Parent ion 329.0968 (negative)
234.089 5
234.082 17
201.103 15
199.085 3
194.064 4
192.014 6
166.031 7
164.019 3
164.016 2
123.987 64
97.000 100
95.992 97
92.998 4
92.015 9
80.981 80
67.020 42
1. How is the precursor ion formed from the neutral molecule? [M-H]-
2. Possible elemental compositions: C17H18N2O3S (+0.8 ppm), C12H25Cl2N2O2P (+3.0 ppm), C11H19N6O2PS (+3.9 ppm); 73 CHNOPSFCl formulas within 10 ppm
3. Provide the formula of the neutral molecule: C17H18N2O3S
4. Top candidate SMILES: O=C(Nc1ccc(C(=O)NC(C2CC2)C2CC2)s1)c1ccco1
5. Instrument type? Bruker timsTOF Pro 2
6. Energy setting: 60 eV
7. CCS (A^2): 187.8
